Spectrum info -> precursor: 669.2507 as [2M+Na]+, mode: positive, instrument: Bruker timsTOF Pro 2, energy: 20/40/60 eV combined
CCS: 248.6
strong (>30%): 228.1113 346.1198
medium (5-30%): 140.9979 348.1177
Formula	C15H21N3O3S
Fragments	346.1198 C15H21N3NaO3S+, 228.1113 C11H15N3NaO+
Smiles	O=C(Nc1cc(C2CC2)nn1C1CCS(=O)(=O)C1)C1CCC1
Name	N-[3-cyclopropyl-1-(1,1-dioxo-1lambda6-thiolan-3-yl)-1H-pyrazol-5-yl]cyclobutanecarboxamide
